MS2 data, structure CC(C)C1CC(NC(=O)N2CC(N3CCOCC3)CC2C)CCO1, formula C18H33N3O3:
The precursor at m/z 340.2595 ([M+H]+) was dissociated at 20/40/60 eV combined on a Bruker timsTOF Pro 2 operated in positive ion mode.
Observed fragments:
peak m/z RelativeIntensity
1 84.081 4
2 86.061 4
3 100.076 9
4 112.076 11
5 129.103 27
6 155.082 100
7 171.150 12
8 197.129 11
9 214.156 7
10 340.260 91
Ion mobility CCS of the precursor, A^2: 188.4
